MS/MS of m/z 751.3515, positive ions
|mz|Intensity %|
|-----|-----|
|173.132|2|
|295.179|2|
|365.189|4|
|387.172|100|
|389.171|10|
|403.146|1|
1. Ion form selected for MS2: [2M+Na]+
2. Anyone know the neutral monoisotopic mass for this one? 364.1821
3. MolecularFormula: C19H28N2O3S
4. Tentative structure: O=S1(=O)CCCN1CCC(=O)N1CCCCC1c1cccc(C)c1C
5. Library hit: 2-{3-[2-(2,3-dimethylphenyl)piperidin-1-yl]-3-oxopropyl}-1lambda6,2-thiazolidine-1,1-dione
6. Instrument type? Bruker timsTOF Pro 2
7. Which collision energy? stepped 20/40/60 eV
8. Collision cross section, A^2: 268.1
